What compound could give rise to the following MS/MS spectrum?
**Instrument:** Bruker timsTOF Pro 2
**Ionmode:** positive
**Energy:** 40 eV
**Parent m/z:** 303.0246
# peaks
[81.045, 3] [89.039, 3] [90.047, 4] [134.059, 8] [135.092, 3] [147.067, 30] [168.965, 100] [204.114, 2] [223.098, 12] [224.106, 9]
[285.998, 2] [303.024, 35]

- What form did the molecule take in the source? [M+H]+
- MONOISOTOPIC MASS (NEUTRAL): 302.0167
- Write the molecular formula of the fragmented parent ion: C13H12BrN4+
- Propose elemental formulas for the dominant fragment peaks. 223.098 C13H11N4+; 168.965 C7H6Br+; 147.067 C7H7N4+
- Which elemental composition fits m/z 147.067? C7H7N4+
- What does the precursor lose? BrH (hydrogen bromide) to 223.098
- Which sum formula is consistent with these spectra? C13H11BrN4
- Determine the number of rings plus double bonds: 10
- List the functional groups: aniline nitrogen; benzene ring; pyridine; imidazole; aryl bromide
- What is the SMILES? Nc1ccc2[nH]c(Cc3cccc(Br)c3)nc2n1
